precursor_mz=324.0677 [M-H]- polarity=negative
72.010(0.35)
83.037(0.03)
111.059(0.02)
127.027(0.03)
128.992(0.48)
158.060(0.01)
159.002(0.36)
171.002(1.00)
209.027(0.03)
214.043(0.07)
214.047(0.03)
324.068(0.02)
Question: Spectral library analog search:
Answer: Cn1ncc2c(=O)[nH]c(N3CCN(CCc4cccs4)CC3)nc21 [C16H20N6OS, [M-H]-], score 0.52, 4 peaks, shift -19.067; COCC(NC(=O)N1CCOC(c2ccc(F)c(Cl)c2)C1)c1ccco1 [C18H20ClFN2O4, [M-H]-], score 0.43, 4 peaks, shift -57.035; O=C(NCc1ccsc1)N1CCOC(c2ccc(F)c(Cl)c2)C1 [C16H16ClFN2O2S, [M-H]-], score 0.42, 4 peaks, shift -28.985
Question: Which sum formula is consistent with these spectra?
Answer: C13H13ClFN5O2
Question: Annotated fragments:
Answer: 171.002 C8H5ClFO-; 159.002 C7H5ClFO-; 128.992 C6H3ClF-; 83.037 C2H3N4-
Question: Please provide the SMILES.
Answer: O=C(Cn1cnnn1)N1CCOC(c2ccc(F)c(Cl)c2)C1
Question: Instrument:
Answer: Bruker timsTOF Pro 2
Question: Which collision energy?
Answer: 20/40/60 eV combined
Question: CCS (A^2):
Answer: 175.5
